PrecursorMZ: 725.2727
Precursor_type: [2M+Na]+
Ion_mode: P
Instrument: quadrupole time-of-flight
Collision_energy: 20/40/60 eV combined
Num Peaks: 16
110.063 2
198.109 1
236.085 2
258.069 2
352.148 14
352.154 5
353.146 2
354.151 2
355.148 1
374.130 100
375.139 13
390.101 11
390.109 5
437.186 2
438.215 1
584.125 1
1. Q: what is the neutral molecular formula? C20H21N3OS
2. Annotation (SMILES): CCn1c(SC2Cc3ccccc3C2)nnc1-c1ccccc1OC
3. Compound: 3-(2,3-dihydro-1H-inden-2-ylsulfanyl)-4-ethyl-5-(2-methoxyphenyl)-4H-1,2,4-triazole
